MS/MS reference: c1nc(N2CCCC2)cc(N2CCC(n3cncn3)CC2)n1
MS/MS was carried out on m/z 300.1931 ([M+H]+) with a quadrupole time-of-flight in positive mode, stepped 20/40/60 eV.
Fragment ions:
STRONG (> 30 %)	177.114 231.161 300.194
MEDIUM (5–30 %)	121.076 135.067 203.130
WEAK (≤ 5 %)	175.099
